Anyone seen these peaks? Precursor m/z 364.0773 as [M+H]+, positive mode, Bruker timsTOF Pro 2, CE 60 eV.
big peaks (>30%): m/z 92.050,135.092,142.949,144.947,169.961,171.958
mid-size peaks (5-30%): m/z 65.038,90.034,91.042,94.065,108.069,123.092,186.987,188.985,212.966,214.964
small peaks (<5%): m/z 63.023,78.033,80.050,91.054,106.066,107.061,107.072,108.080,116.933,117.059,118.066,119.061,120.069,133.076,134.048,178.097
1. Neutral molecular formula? C15H18BrN5O
2. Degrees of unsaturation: 9
3. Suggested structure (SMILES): c1(Br)ccc(NC(=O)NCc2cccnc2N(C)C)nc1C
